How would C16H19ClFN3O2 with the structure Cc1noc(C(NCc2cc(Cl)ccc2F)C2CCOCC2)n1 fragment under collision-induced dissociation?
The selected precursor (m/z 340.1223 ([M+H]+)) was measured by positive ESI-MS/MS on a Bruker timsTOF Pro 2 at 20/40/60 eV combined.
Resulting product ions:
         mz  norm. int.
=======================
    256.091        1000
    143.007         950
    108.037          30
    107.030          55
     97.065         176
     79.055          36
     67.055          45
Ion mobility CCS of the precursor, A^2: 175.0
